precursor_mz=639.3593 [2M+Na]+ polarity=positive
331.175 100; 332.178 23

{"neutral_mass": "308.1848", "formula": "C15H24N4O3", "instrument": "Bruker timsTOF Pro 2", "collision_energy": "20/40/60 eV combined", "ccs": "248.6"}
